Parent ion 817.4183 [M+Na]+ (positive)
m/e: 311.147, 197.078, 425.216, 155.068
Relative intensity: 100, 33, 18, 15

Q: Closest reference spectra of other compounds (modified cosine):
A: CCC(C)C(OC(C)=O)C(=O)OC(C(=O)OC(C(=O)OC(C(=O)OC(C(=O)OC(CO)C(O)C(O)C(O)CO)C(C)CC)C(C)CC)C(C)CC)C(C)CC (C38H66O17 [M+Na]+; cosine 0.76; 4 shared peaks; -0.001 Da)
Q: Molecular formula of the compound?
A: C38H66O17
Q: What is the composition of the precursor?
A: C38H66NaO17+
Q: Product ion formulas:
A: 425.216 C22H33O8+; 311.147 C14H24NaO6+; 197.078 C8H14NaO4+
Q: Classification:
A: Hexacarboxylic acids and derivatives
Q: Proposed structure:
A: CCC(C)C(OC(C)=O)C(=O)OC(C(=O)OC(C(=O)OC(C(=O)OC(C(=O)OCC(O)C(O)C(O)C(O)CO)C(C)CC)C(C)CC)C(C)CC)C(C)CC
Q: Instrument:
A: Orbitrap ID-X
Q: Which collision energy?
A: NCE 60%
